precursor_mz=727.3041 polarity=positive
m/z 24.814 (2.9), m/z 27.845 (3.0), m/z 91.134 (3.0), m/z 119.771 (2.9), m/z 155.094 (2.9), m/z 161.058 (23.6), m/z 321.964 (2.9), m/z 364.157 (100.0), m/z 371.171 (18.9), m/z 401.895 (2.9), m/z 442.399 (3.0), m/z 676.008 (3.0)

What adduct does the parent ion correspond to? [2M+H]+. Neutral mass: 363.1471. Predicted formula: C22H21NO4. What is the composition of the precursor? C44H43N2O8+. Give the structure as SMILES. C1CC1N(Cc1ccc(OC)cc1)C(=O)c1cc(=O)c2cc(C)ccc2o1. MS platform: Bruker timsTOF Pro 2. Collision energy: stepped 20/40/60 eV. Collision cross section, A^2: 257.7.
